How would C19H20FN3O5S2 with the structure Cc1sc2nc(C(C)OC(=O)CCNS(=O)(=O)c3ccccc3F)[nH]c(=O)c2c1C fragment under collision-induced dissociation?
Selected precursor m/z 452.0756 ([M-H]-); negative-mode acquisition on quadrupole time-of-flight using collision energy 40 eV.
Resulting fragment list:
big peaks: m/z 174.003 [C6H5FNO2S-] 205.045 [C10H9N2OS-]
mid-size peaks: m/z 153.997 [C6H4NO2S-] 179.029 [C8H7N2OS-] 223.055 277.066
small peaks: m/z 77.965 [NO2S-] 110.041
CCS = 199.1
